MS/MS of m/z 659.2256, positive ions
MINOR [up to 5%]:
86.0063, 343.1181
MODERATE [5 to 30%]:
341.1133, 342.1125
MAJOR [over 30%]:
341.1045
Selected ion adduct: [2M+Na]+. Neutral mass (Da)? 318.1184. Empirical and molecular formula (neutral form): C12H22N4O2S2. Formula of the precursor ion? C24H44N8NaO4S4+. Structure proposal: CSc1nnc(CN(C)CC(O)CN2CCOCC2)s1. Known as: 1-[methyl({[5-(methylsulfanyl)-1,3,4-thiadiazol-2-yl]methyl})amino]-3-(morpholin-4-yl)propan-2-ol. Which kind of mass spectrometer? Bruker timsTOF Pro 2. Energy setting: 40 eV. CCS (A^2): 247.8.
